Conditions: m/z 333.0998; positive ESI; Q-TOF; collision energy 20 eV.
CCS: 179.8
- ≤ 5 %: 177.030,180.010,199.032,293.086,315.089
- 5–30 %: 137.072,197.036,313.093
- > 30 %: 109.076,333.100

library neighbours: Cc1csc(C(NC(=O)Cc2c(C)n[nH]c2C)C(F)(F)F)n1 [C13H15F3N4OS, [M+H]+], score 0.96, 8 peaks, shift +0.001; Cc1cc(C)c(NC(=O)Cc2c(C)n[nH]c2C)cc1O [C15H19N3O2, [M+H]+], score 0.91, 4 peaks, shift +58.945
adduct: [M+H]+
candidate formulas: C15H13FN4O4 (+1.3 ppm), C13H15F3N4OS (+2.0 ppm), C23H12N2O (-7.3 ppm), C15H18F2O4S (+9.4 ppm); 79 CHNOPSFCl formulas within 10 ppm
formula: C13H15F3N4OS
smiles: C(=O)(Cc1cnn(C)c1C)NC(c1nc(C)cs1)C(F)(F)F
